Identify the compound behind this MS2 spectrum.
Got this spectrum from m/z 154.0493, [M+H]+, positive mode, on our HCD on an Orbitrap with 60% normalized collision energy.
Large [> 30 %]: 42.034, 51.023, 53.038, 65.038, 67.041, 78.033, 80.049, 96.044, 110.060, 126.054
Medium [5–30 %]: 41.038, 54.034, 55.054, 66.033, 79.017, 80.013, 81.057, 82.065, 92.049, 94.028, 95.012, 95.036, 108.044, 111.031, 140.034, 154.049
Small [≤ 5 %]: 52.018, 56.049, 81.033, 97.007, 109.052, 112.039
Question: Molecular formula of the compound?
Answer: C7H7NO3
Question: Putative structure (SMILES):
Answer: Cn1cc(C(=O)O)ccc1=O
Question: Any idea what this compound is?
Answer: 1-methyl-6-oxo-1,6-dihydropyridine-3-carboxylic acid
